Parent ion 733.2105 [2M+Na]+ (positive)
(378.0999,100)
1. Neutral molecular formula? C17H17N5O2S
2. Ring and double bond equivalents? 12
3. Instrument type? Bruker timsTOF Pro 2
4. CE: 60 eV
5. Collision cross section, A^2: 265.3
